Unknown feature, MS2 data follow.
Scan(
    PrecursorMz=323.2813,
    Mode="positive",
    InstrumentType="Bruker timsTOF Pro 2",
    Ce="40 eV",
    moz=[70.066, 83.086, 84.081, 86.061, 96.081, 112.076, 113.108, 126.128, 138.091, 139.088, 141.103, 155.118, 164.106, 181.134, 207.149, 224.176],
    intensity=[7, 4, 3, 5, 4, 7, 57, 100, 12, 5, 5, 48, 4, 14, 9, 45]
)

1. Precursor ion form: [M+H]+
2. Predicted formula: C18H34N4O
3. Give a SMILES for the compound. CC1CCC(C)N1CCN1CCN(C(=O)CC2(N)CCC2)CC1
